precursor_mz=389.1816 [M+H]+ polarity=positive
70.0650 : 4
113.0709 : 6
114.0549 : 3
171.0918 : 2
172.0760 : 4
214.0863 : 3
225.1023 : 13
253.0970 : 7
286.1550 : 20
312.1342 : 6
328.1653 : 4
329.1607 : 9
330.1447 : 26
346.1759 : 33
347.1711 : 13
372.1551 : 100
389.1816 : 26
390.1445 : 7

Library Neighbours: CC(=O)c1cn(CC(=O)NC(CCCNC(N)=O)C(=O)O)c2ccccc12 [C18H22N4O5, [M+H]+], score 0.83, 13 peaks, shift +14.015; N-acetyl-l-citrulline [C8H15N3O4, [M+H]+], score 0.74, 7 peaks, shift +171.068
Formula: C19H24N4O5
Fragments: 372.1551 C19H22N3O5+, 346.1759 C18H24N3O4+, 330.1447 C17H20N3O4+
Class: Organic acids and derivatives > Carboxylic acids and derivatives > Amino acids, peptides, and analogues
Smiles: C(CNC(N)=O)CC(NC(=O)CCn1cc(C(C)=O)c2ccccc21)C(=O)O
Instrument: Orbitrap ID-X
Collision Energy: NCE 15%
